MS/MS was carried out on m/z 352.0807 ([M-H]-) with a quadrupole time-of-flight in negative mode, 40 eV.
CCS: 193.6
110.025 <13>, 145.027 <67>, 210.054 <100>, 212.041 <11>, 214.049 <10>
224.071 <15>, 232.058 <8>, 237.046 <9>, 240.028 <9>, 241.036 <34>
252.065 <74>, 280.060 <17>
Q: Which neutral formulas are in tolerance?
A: C17H14F3NO4 (+1.4 ppm), C14H21ClFNO4S (+4.5 ppm), C11H23F3NO2PS2 (+5.6 ppm), C10H20ClN7OS2 (+5.8 ppm); 98 CHNOPSFCl formulas within 10 ppm
Q: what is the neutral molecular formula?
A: C17H14F3NO4
Q: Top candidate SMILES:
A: O=C(O)c1coc(C(=O)NC2(c3cccc(C(F)(F)F)c3)CCC2)c1
